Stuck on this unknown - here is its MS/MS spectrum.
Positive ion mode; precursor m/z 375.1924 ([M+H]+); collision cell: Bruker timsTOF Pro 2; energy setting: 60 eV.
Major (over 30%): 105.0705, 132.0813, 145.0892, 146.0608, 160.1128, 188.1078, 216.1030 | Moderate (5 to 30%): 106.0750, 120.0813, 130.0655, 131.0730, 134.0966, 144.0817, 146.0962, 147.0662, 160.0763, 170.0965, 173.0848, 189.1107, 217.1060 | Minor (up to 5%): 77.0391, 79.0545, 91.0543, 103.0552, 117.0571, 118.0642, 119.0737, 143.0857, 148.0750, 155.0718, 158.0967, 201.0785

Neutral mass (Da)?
374.1842
Elemental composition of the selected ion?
C20H27N2O5+
Exercise: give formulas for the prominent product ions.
216.1030 C13H14NO2+, 188.1078 C12H14NO+, 146.0608 C9H8NO+
Ion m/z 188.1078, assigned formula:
C12H14NO+
Precursor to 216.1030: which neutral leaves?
C7H13NO3
Provide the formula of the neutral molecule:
C20H26N2O5
double_bond_equivalents:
9
Anyone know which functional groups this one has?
carboxylic acid, amide, lactam, benzene ring
Structural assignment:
Cc1ccc(N2CCC(C(=O)N(CC(=O)O)C3CCOCC3)C2=O)cc1C
